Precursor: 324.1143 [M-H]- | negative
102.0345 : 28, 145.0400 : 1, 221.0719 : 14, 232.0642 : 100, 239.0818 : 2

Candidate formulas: C21H15N3O (+0.2 ppm), C10H17F6N3O2 (-2.8 ppm), C10H18ClF2N7O (-4.2 ppm); 25 CHNOPSFCl formulas within 5 ppm. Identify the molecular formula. C21H15N3O. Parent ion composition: C21H14N3O-. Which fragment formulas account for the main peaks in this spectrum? 232.0642 C15H8N2O-, 221.0719 C14H9N2O-, 102.0345 C7H4N-. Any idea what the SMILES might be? N#Cc1ccc(C=Nc2ccccc2C(=O)Nc2ccccc2)cc1. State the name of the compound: 2-[(4-cyanobenzylidene)amino]-N-phenylbenzamide. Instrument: Orbitrap ID-X. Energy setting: NCE 30%.
